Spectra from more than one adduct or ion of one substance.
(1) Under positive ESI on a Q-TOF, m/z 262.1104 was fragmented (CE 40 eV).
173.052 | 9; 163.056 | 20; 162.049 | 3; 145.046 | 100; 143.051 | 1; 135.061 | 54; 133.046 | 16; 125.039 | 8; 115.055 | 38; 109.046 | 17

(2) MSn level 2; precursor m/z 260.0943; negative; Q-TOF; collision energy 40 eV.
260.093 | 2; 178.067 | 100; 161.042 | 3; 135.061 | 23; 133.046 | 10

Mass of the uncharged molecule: 261.1031 from 262.1104 as [M+H]+, 261.1016 from 260.0943 as [M-H]-.
Anyone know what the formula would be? C12H12FN5O
Fragment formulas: from the [M-H]- precursor, 178.067 C10H9FNO-; 135.061 C9H8F-; 133.046 C9H6F-
SMILES: N(Cc1nnn[nH]1)C(=O)C1CC1c1ccc(F)cc1
